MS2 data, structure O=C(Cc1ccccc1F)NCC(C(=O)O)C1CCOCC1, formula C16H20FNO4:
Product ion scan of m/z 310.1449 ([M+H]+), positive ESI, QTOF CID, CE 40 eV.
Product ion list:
LARGE [>30%]: [95.0498 109.0452 [C7H6F+]]
MEDIUM [5-30%]: [77.0396 81.0708 [C6H9+] 83.0503 [C5H7O+] 91.0550 93.0706 97.0653 [C6H9O+] 139.0763]
SMALL [<5%]: [67.0553 [C5H7+] 79.0553 95.0862 [C7H11+] 111.0811 [C7H11O+] 127.0764 [C7H11O2+] 154.0677 [C8H9FNO+]]
